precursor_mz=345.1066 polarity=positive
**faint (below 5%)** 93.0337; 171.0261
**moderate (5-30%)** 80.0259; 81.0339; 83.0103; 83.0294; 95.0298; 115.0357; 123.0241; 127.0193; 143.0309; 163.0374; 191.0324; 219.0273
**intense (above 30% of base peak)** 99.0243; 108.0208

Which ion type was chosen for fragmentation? [M+H]+. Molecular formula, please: C15H15F3N2O4. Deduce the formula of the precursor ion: C15H16F3N2O4+. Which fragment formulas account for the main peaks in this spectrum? 191.0324 C8H6F3O2+, 163.0374 C7H6F3O+, 108.0208 C6H4O2+. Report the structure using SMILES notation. CCc1onc(C)c1NC(=O)c1cc(O)cc(OCC(F)(F)F)c1. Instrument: Bruker timsTOF Pro 2. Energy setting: 60 eV. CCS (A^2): 185.8.
